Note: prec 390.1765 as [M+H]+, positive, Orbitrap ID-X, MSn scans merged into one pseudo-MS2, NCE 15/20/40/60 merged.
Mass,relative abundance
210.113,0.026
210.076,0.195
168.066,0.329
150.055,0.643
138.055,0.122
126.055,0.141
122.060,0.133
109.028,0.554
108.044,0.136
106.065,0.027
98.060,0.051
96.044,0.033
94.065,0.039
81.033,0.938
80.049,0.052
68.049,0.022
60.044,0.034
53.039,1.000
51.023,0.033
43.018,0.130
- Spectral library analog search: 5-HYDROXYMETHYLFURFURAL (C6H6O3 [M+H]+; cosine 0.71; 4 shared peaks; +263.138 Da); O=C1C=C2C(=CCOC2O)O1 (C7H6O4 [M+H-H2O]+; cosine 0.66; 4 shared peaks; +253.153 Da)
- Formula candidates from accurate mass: C11H26ClF2N9S (+1.0 ppm), C17H27NO9 (+1.6 ppm), C18H26ClF2N3O2 (+2.7 ppm); 42 CHNOPSFCl formulas within 5 ppm
- Which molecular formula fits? C17H27NO9
- Which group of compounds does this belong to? Organooxygen compounds / Carbohydrates and carbohydrate conjugates
- What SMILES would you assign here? CC(=O)NC1C(OC(C)C)OC(COC(C)=O)C(OC(C)=O)C1OC(C)=O
